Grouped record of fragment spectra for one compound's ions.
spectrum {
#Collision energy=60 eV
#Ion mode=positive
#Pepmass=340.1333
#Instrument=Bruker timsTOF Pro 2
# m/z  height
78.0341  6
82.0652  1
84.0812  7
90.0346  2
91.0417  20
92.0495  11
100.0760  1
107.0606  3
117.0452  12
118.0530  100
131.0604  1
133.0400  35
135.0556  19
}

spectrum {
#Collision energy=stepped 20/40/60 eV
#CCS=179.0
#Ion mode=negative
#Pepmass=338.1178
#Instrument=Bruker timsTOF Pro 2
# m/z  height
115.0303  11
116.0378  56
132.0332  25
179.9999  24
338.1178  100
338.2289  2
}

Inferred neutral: 339.1260 from 340.1333 as [M+H]+; 339.1251 from 338.1178 as [M-H]-
Q: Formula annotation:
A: C15H21N3O4S
Q: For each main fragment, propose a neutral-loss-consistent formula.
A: from the [M+H]+ precursor, 118.0530 C7H6N2+; 117.0452 C7H5N2+; 92.0495 C6H6N+; 84.0812 C5H10N+; 78.0341 C5H4N+
Q: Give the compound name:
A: 6-(methoxymethyl)-2,2-dimethyl-4-{1H-pyrrolo[2,3-b]pyridine-3-sulfonyl}morpholine
Q: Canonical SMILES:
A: COCC1CN(S(=O)(=O)c2c[nH]c3ncccc23)CC(C)(C)O1
